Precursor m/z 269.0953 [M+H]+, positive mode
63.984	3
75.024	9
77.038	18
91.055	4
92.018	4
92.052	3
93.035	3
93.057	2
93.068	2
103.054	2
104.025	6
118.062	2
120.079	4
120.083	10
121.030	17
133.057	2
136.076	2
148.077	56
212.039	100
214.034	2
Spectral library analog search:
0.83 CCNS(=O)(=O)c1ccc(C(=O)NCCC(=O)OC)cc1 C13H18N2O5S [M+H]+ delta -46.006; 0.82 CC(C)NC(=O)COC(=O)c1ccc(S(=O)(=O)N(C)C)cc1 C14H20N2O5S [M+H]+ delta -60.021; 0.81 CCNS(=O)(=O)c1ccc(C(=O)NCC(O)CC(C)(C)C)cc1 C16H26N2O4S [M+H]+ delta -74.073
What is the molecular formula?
C12H16N2O3S
What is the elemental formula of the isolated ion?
C12H17N2O3S+
What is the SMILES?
CCNS(=O)(=O)c1ccc(C(=O)NC2CC2)cc1
Compound:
N-cyclopropyl-4-(ethylsulfamoyl)benzamide
Instrument:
Bruker timsTOF Pro 2
Energy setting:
stepped 20/40/60 eV
Collision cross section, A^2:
165.6
